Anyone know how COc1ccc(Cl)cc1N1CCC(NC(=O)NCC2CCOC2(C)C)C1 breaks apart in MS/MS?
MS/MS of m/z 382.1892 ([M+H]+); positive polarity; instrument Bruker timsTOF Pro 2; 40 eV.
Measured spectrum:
"peak_mz","Relative"
"253.0746","950"
"227.0958","218"
"225.0437","91"
"210.0692","999"
"208.0537","78"
"195.0456","160"
"194.0379","44"
"170.0377","75"
"167.0148","43"
